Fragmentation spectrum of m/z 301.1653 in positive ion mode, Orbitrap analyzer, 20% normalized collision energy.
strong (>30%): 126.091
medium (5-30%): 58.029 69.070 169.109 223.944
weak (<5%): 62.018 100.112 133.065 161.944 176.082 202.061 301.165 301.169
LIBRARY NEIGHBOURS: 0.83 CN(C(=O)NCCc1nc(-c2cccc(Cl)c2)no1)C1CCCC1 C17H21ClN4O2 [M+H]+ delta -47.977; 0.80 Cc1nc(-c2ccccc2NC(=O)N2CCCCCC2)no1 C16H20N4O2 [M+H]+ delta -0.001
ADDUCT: [M+H]+
FORMULA: C16H20N4O2
FRAGMENTS: 126.091 C7H12NO+; 69.070 C5H9+; 58.029 C2H4NO+
SMILES: CN(C(=O)NCc1noc(-c2ccccc2)n1)C1CCCC1
